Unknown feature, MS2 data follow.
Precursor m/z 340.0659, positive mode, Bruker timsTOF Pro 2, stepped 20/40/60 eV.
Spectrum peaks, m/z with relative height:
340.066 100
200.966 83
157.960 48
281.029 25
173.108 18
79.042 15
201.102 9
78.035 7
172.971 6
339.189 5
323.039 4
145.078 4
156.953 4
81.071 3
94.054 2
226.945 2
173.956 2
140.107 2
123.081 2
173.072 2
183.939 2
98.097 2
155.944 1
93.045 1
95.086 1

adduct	[M+H]+
formula	C14H18BrN3O2
smiles	NC(=O)CC1(NC(=O)c2ccncc2Br)CCCCC1
